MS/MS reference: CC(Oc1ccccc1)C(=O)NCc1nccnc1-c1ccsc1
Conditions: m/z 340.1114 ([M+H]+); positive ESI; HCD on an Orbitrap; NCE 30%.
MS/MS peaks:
major (over 30%): 121.065 [C8H9O+], 175.032 [C9H7N2S+], 218.075 [C11H12N3S+]. moderate (5 to 30%): 192.059 [C9H10N3S+], 246.069 [C12H12N3OS+], 340.111 [C18H18N3O2S+]. minor (up to 5%): 190.043 [C9H8N3S+], 247.077.
